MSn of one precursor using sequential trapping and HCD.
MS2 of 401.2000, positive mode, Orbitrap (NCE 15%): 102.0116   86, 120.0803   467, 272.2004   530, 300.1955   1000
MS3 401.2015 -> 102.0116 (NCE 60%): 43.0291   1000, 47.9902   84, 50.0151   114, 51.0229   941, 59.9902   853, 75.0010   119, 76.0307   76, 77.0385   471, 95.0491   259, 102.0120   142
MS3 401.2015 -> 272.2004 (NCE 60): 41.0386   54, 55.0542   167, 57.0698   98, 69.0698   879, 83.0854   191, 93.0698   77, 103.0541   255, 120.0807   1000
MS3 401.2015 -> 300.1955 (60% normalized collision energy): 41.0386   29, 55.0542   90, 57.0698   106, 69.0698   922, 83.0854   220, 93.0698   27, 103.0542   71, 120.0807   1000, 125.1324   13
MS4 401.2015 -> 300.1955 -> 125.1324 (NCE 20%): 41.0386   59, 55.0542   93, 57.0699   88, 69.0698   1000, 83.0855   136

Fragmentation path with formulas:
C21H29N4O2S+ -(C19H25NO2)-> C2H4N3S+
C21H29N4O2S+ -(C3H3N3OS)-> C18H26NO+
C21H29N4O2S+ -(C2H3N3S)-> C19H26NO2+ -(C10H9NO2)-> C9H17+
Identify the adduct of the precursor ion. [M+H]+. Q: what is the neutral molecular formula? C21H28N4O2S. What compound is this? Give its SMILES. CC(C)C1CCC(C(=O)NC(Cc2ccccc2)C(=O)Nc2nncs2)CC1.
